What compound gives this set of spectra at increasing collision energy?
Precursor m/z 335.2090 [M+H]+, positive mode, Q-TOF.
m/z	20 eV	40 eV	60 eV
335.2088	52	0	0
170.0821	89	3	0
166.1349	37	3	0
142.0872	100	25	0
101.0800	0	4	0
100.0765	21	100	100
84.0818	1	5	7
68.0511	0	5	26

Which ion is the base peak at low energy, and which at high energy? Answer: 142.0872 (C7H12NO2+) and 100.0765 (C5H10NO+), respectively.
FRAGMENTS: 170.0821 C8H12NO3+, 166.1349 C9H16N3+, 142.0872 C7H12NO2+, 100.0765 C5H10NO+, 68.0511 C4H6N+
FORMULA: C17H26N4O3
SMILES: COC1CC(C(=O)N2CCCC(n3cc(C)cn3)C2)N(C(C)=O)C1
